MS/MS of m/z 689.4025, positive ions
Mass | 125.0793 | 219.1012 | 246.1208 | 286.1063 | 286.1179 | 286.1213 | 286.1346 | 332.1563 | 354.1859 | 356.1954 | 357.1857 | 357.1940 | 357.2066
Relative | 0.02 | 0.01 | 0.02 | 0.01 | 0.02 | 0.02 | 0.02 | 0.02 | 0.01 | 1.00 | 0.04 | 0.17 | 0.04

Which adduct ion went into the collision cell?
[2M+Na]+
What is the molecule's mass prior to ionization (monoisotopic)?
333.2052
Determine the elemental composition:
C18H27N3O3
Which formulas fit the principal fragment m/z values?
356.1954 C18H27N3NaO3+
What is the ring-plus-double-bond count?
7
What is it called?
2-[3-methyl-1-(pentan-3-yl)-1H-pyrazole-5-amido]bicyclo[2.2.1]heptane-1-carboxylic acid
SMILES:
CCC(CC)n1nc(C)cc1C(=O)NC1CC2CCC1(C(=O)O)C2
Which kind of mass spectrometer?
Bruker timsTOF Pro 2
CE:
60 eV
Collision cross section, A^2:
265.2
